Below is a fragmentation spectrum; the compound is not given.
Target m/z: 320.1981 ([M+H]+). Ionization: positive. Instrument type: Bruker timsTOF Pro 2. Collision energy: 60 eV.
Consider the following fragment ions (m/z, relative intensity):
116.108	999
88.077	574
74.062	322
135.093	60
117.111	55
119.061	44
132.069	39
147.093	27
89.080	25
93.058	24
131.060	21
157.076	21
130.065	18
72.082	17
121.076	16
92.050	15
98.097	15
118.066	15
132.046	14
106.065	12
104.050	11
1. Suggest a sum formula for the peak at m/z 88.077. C4H10NO+
2. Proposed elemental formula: C17H25N3O3
3. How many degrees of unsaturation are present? 7
4. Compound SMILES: CCCN(CCO)CC(=O)N1c2ccccc2NC(=O)CC1C
5. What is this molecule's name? 5-{2-[(2-hydroxyethyl)(propyl)amino]acetyl}-4-methyl-2,3,4,5-tetrahydro-1H-1,5-benzodiazepin-2-one
